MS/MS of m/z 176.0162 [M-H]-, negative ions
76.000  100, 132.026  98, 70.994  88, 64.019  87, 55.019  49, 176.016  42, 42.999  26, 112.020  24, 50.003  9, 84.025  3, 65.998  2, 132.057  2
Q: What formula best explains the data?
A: C6H5F2NO3
Q: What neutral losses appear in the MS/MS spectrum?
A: CO2 (carbon dioxide) to 132.026
Q: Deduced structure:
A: O=C(O)Cc1coc(C(F)F)n1
Q: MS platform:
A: Orbitrap ID-X, MSn scans merged into one pseudo-MS2
Q: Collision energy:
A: stepped or merged NCE 15/20/40/60
